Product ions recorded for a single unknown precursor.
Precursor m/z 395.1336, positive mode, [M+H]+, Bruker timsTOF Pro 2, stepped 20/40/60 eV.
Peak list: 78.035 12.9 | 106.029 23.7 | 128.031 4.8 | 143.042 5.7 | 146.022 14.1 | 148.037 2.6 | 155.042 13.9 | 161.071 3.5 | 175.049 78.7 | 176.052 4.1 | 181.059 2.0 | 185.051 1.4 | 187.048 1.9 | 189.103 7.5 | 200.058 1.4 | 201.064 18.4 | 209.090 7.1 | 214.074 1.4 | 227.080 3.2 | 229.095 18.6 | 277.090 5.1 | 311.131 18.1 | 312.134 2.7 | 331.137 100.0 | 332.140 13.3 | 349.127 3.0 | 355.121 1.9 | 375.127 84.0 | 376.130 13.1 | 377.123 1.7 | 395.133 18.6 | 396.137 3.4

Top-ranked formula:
C18H17F3N4O3
Proper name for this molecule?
5-({1-[5-(trifluoromethyl)pyridin-2-yl]piperidin-4-yl}carbamoyl)pyridine-2-carboxylic acid
Which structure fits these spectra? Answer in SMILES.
O=C(NC1CCN(c2ccc(C(F)(F)F)cn2)CC1)c1ccc(C(=O)O)nc1
